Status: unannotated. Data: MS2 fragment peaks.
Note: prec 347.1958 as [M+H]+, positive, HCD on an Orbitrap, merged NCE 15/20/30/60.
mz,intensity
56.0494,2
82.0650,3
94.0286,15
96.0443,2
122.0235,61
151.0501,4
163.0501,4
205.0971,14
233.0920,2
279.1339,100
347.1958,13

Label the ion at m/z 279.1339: C14H19N2O4+. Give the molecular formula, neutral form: C19H26N2O4. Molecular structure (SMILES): C1CCC(Oc2cc(C(=O)N3CCC(C(=O)OCC)CC3)ccn2)C1.
